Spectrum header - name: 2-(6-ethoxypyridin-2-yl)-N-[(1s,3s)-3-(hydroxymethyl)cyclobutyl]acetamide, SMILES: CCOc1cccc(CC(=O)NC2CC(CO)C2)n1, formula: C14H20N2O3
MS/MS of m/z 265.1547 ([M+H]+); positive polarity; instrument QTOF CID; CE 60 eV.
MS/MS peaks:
> 30 %: m/z 80.050
5–30 %: m/z 77.039 / 81.034 / 90.034 / 91.055 / 108.045
≤ 5 %: m/z 117.045 / 136.076
Collision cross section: 165.6
